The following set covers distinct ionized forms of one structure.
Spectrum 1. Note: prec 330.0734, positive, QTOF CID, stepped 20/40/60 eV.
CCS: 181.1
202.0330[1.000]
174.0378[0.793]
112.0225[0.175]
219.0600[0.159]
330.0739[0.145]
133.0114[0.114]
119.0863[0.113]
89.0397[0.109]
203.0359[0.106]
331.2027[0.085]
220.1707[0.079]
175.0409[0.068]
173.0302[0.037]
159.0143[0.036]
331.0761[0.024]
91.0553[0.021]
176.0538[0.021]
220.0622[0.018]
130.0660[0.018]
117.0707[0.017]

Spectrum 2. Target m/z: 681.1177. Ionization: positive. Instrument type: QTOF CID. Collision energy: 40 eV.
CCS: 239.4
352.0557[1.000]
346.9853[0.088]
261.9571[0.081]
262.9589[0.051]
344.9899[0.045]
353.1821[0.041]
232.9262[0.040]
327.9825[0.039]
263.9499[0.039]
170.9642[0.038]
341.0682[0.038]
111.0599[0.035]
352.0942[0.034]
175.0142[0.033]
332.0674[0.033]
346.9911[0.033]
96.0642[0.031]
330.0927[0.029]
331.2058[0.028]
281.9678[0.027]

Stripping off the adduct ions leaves 329.0661 from 330.0734 as [M+H]+, 329.0642 from 681.1177 as [2M+Na]+.
1. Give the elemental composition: C16H15N3OS2
2. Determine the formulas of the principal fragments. from the [M+H]+ precursor, 219.0600 C11H11N2OS+, 202.0330 C11H8NOS+, 174.0378 C10H8NS+, 112.0225 C5H6NS+, 89.0397 C7H5+
3. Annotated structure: Cc1nc(-c2cccc(C(=O)NC(C)c3nccs3)c2)cs1
